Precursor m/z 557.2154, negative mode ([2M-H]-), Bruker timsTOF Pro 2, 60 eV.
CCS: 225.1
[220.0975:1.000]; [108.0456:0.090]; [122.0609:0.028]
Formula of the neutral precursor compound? C14H17NO5. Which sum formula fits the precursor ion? C28H33N2O10-. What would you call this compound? 2-[3-(3-methoxycyclobutaneamido)phenoxy]acetic acid. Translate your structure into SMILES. C(=O)(Nc1cccc(OCC(=O)O)c1)C1CC(OC)C1.
